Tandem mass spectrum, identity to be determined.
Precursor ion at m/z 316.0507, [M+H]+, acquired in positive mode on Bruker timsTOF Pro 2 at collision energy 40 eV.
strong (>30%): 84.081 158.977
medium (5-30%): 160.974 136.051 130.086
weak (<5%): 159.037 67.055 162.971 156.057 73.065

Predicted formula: C14H15Cl2NO3. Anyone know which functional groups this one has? carboxylic acid, amide, benzene ring, aryl chloride. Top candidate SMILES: O=C(Cc1ccc(Cl)c(Cl)c1)NC1(C(=O)O)CCCC1.
